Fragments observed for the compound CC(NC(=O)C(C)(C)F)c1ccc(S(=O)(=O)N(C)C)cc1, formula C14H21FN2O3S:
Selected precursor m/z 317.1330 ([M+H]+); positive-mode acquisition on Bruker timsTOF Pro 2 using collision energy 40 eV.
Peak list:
148.1131	100
103.0551	71
121.0658	50
136.0767	29
77.0396	24
120.0816	23
160.1129	22
147.0689	19
93.0707	16
91.0551	14
133.0895	10
145.0892	6
Ion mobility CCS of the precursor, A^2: 175.1
